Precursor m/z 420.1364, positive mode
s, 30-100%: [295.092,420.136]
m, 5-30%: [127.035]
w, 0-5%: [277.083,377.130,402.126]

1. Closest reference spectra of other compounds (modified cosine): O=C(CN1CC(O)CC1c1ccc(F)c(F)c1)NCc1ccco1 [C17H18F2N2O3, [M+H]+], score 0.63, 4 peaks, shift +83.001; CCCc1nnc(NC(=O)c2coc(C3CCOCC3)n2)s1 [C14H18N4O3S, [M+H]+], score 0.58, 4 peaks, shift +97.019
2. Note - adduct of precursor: [M+H]+
3. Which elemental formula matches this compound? C20H19F2N3O5
4. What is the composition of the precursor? C20H20F2N3O5+
5. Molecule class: Pyridinecarboxylic acids and derivatives
6. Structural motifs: amide, lactam, benzene ring, pyridine, aryl fluoride
7. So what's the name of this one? Dolutegravir
8. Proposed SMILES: CC1CCOC2Cn3cc(C(=O)NCc4ccc(F)cc4F)c(=O)c(O)c3C(=O)N12
9. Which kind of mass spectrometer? Orbitrap ID-X
10. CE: NCE 20
